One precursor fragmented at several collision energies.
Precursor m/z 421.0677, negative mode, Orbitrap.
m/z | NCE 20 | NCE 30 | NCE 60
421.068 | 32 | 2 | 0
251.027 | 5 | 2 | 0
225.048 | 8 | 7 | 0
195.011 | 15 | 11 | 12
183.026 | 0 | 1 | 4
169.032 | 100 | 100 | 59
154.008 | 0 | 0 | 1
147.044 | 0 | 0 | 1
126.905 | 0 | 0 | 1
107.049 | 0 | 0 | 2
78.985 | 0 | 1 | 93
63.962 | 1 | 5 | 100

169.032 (C8H9O2S-) rules the low-energy spectrum, and 63.962 (O2S-) rules the high-energy one.
adduct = [M-H]-
fragments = 195.011 C9H7O3S-, 169.032 C8H9O2S-, 78.985 CH3O2S-, 63.962 O2S-
formula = C22H18N2O3S2
smiles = Cc1ccc(S(=O)(=O)CC(=O)Nc2nc(-c3ccc4ccccc4c3)cs2)cc1
